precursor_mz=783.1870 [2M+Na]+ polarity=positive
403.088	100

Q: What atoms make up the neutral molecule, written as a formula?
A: C18H15F3N2O4
Q: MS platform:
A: Bruker timsTOF Pro 2
Q: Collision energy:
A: stepped 20/40/60 eV
Q: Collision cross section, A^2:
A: 256.7
